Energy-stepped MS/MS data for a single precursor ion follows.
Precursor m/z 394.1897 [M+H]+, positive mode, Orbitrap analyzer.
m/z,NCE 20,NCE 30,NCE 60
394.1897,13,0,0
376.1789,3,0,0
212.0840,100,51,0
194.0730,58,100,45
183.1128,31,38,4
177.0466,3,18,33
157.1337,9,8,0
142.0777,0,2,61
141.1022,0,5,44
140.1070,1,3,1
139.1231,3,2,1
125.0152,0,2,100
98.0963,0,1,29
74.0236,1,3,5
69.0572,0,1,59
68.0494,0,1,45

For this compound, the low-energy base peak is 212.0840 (C11H15ClNO+) and the high-energy base peak is 125.0152 (C7H6Cl+).
{"fragments": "212.0840 C11H15ClNO+; 194.0730 C11H13ClN+; 183.1128 C9H15N2O2+; 177.0466 C11H10Cl+; 142.0777 C11H10+; 141.1022 C7H13N2O+; 125.0152 C7H6Cl+; 98.0963 C6H12N+", "formula": "C20H28ClN3O3", "smiles": "CC(=O)N1CCC(CNC(=O)N2CCC(O)(Cc3cccc(Cl)c3)C2)CC1"}
